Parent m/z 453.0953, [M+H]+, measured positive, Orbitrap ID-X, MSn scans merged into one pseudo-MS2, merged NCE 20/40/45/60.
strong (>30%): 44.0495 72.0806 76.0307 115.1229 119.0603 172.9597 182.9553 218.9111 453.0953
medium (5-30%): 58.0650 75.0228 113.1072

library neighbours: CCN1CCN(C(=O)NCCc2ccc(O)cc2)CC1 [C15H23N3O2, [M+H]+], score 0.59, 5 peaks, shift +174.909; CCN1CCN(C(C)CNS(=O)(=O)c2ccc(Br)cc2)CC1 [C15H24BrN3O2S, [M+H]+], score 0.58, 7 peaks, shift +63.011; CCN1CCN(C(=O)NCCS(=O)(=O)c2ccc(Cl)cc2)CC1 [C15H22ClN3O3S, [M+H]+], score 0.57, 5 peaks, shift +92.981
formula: C19H25BrN4O2S
groups: tertiary amine; sulfonamide; benzene ring; pyridine; piperazine; aryl bromide
smiles: S(=O)(=O)(NCC(c1cccnc1)N1CCN(CC)CC1)c1ccc(Br)cc1
